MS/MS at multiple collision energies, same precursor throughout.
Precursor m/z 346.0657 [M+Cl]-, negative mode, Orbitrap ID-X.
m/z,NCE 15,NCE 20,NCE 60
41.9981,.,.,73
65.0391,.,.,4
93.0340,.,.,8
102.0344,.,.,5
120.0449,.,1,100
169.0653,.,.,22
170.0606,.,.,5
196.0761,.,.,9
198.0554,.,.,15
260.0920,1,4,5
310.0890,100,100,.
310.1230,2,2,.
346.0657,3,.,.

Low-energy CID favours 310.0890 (C15H14F2NO4-), whereas high-energy CID favours 120.0449 (C7H6NO-).
Major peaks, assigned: 310.0890 C15H14F2NO4-; 198.0554 C12H8NO2-; 120.0449 C7H6NO-; 41.9981 CNO-. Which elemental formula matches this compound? C15H15F2NO4. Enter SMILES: O=C(O)c1cccc(C(=O)NCC23OCCCC2C3(F)F)c1.
